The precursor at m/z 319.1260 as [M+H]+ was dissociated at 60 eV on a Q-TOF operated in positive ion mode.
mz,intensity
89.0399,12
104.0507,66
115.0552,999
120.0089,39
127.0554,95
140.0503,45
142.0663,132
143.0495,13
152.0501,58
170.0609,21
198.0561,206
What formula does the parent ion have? C17H17F2N2O2+
Candidate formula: C17H16F2N2O2
Elucidated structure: O=C(c1ccc(-c2ccccc2)[nH]c1=O)N(CC(F)F)C1CC1
Identified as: N-cyclopropyl-N-(2,2-difluoroethyl)-2-oxo-6-phenyl-1,2-dihydropyridine-3-carboxamide
